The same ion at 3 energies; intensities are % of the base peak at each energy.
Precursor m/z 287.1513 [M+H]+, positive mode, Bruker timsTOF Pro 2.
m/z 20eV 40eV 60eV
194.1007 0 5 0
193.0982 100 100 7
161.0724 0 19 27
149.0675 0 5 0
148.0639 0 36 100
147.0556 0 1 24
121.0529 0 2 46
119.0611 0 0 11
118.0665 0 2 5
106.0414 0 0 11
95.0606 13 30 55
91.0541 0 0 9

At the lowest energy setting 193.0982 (C10H13N2O2+) is the base peak; at the highest, 148.0639 (C8H8N2O+) is.
Formula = C15H18N4O2
Smiles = c1[nH]nc(C)c1CNc1nc2cc(CCOC)ccc2o1
Name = 5-(2-methoxyethyl)-N-[(3-methyl-1H-pyrazol-4-yl)methyl]-1,3-benzoxazol-2-amine
